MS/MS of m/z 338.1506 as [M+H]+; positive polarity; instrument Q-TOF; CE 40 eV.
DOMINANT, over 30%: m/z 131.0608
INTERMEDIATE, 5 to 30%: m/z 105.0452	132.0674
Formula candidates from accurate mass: C19H19N3O3 (+2.0 ppm), C10H22F3N3O6 (-8.1 ppm), C16H20F5NO (-9.4 ppm); 49 CHNOPSFCl formulas within 10 ppm
Suggest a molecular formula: C19H19N3O3
What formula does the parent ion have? C19H20N3O3+
Precursor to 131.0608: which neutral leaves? C11H13NO3
Groups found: amide; benzene ring; pyridine; imidazole
Elucidated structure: c1ccc(NC(=O)C2CCOC2)cc1OCc1cn2ccccc2n1
